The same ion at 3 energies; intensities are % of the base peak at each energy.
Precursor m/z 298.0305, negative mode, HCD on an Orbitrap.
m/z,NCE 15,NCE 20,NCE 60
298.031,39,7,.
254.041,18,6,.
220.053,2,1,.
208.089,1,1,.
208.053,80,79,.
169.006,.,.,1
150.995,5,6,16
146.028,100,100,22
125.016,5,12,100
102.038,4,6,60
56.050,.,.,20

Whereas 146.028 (C5H8NO2S-) is the most intense fragment under gentle conditions, 125.016 (C7H6Cl-) prevails under harsh ones.
What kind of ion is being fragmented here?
[M-H]-
Which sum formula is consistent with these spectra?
C13H14ClNO3S
Structure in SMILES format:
O=C(Cc1ccc(Cl)cc1)NC1(C(=O)O)CCSC1
